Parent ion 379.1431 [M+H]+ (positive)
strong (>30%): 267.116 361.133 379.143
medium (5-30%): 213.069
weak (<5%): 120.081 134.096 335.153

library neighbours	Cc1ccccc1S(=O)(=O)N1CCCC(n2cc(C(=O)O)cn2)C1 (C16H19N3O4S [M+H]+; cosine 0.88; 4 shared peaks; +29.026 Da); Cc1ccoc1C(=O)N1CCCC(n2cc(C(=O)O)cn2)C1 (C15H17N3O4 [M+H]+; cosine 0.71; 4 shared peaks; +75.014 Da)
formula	C17H22N4O4S
fragments	361.133 C17H21N4O3S+; 267.116 C13H19N2O2S+; 213.069 C9H13N2O2S+
smiles	CN(C)c1cccc(S(=O)(=O)N2CCCC(n3cc(C(=O)O)cn3)C2)c1
instrument	Orbitrap ID-X
collision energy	15% (normalized)
